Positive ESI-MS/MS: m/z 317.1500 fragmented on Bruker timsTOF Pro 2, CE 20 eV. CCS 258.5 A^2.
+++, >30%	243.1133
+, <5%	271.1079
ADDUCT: [M+H]+
NEUTRAL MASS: 316.1423
CANDIDATE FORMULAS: C17H20N2O4 (+1.3 ppm), C14H21FN2O5 (-2.3 ppm), C7H22Cl2N10 (+6.7 ppm); 46 CHNOPSFCl formulas within 10 ppm
FORMULA: C17H20N2O4
PRECURSOR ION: C17H21N2O4+
GROUPS: amide; alcohol; benzene ring
SMILES: CCOC(C(=O)N1CC(c2cc(CO)on2)C1)c1ccccc1
